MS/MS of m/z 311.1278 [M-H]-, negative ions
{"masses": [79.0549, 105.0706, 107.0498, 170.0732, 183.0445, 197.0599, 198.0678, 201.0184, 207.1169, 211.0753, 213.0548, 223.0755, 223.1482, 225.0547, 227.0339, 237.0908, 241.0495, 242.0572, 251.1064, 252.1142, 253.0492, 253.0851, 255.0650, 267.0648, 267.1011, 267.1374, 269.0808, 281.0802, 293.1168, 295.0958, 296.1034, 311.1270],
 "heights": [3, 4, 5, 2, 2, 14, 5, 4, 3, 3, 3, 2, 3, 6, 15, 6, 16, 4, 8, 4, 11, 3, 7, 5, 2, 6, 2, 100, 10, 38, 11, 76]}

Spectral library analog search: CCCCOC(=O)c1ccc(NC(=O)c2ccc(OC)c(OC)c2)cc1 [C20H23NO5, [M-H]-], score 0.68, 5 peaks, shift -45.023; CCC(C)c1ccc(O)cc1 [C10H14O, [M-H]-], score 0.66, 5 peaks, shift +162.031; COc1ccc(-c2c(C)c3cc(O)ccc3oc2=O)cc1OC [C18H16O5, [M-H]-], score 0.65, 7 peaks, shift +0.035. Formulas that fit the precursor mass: C14H20F4O3 (+0.7 ppm), C9H18F2N6O4 (-2.2 ppm), C17H22F2OS (-2.8 ppm), C19H20O4 (-3.5 ppm); 19 CHNOPSFCl formulas within 5 ppm. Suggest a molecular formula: C19H20O4. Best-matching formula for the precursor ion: C19H19O4-. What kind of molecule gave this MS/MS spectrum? Pyranocoumarins. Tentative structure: C=CC(C)(C)c1c2c(c(O)c3ccc(=O)oc13)C=CC(C)(C)O2. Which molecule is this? nor-Dentatin. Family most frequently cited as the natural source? Rutaceae. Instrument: Orbitrap ID-X. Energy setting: NCE 45%.
